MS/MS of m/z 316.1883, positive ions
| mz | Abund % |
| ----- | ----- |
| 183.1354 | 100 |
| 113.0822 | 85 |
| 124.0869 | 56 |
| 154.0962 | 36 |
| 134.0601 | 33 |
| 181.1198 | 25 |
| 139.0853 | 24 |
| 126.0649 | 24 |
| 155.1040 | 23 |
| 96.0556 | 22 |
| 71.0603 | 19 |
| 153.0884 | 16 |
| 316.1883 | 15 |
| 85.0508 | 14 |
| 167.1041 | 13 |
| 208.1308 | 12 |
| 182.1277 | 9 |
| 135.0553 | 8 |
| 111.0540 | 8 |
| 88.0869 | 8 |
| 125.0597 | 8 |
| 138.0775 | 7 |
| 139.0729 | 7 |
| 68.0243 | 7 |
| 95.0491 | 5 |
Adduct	[M+H]+
Neutral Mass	315.1808
Candidate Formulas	C15H21N7O (+0.8 ppm), C11H26FN3O6 (+1.5 ppm), C14H25F4NO2 (-3.5 ppm), C14H26ClN5O (-5.0 ppm), C10H21F4N7 (+5.0 ppm); 10 CHNOPSFCl formulas within 5 ppm
Formula	C15H21N7O
Precursor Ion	C15H22N7O+
Fragments	183.1354 C7H15N6+; 154.0962 C5H10N6+; 134.0601 C8H8NO+
Smiles	c1(NCC)nc(NCC)nc(NN=Cc2ccc(OC)cc2)n1
Instrument	Orbitrap ID-X
Collision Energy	45% (normalized)
